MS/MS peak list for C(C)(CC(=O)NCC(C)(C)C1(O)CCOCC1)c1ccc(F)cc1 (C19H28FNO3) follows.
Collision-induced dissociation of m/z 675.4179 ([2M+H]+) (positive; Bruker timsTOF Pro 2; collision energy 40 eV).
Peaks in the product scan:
156.1378 101 C9H18NO+
182.0960 94
195.1015 95 C11H15O3+
320.2018 999 C19H27FNO2+
Collision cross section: 261.7
